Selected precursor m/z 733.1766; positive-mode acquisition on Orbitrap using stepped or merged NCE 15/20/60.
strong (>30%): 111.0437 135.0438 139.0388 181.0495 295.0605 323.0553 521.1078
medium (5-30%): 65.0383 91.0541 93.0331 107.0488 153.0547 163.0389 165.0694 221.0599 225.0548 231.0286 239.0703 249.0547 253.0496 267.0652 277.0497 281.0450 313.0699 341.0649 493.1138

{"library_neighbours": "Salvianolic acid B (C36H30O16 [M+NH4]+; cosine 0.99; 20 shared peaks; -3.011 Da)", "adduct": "[M+H]+", "neutral_mass": "732.1690", "formula": "C37H32O16", "fragments": "521.1078 C27H21O11+, 323.0553 C18H11O6+, 181.0495 C9H9O4+, 139.0388 C7H7O3+, 111.0437 C6H7O2+", "smiles": "COC(=O)C(Cc1ccc(O)c(O)c1)OC(=O)C1c2c(C=CC(=O)OC(Cc3ccc(O)c(O)c3)C(=O)O)ccc(O)c2OC1c1ccc(O)c(O)c1", "name": "9''-Methyl salvianolate B"}
